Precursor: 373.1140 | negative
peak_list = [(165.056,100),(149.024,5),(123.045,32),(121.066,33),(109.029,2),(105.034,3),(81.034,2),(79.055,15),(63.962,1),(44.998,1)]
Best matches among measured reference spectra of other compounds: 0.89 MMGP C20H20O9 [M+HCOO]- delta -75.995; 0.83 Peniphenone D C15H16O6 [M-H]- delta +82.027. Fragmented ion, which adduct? [M+HCOO]-. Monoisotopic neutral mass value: 328.1158. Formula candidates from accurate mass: C15H20O8 (-0.1 ppm), C13H22F2O5S (+0.6 ppm), C13H20ClF3N2O2 (-2.3 ppm); 30 CHNOPSFCl formulas within 5 ppm. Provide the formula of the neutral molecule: C15H20O8. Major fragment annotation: 165.056 C9H9O3-; 149.024 C8H5O3-; 123.045 C7H7O2-; 121.066 C8H9O-; 79.055 C6H7-. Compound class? Organic oxygen compounds > Organooxygen compounds > Carbohydrates and carbohydrate conjugates. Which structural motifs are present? ketone, phenol, alcohol, glycoside, benzene ring. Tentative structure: c1c(OC2OC(CO)C(O)C(O)C2O)cc(C)c(C(C)=O)c1O. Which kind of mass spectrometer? Orbitrap ID-X. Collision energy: NCE 60%.
